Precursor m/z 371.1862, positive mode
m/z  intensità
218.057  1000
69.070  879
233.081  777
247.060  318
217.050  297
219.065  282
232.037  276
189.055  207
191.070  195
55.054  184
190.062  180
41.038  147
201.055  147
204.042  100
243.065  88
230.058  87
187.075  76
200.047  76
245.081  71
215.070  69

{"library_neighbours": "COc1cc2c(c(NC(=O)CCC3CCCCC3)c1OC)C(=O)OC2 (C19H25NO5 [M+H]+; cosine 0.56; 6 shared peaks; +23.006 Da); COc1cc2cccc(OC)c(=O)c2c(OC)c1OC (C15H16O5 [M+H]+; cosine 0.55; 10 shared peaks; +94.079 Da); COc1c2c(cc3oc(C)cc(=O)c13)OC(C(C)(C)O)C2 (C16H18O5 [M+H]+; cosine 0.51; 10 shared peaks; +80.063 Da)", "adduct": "[M+H]+", "formula": "C22H26O5", "fragments": "247.060 C13H11O5+, 233.081 C13H13O4+, 218.057 C12H10O4+, 217.050 C12H9O4+, 69.070 C5H9+", "smiles": "COC1=C(C)C(=O)c2c(cc(O)c3c2OC(C)C3(C)CCC=C(C)C)C1=O", "name": "Furaquinocin C", "instrument": "Orbitrap ID-X", "collision_energy": "NCE 60"}
